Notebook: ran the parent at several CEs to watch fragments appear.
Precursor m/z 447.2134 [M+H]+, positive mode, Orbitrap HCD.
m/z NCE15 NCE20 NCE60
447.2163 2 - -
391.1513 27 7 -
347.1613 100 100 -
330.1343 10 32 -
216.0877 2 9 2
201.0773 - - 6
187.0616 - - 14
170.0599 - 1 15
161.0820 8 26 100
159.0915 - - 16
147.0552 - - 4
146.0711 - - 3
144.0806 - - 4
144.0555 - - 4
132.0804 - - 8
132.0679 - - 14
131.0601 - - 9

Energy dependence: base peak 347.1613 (C19H19N6O+) at low CE -> 161.0820 (C8H9N4+) at high CE.
Which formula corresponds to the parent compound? C24H26N6O3
Canonical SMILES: CC(C)(C)OC(=O)NC(Cc1c[nH]c2ccccc12)C(=O)NNc1ncnc2ccccc12
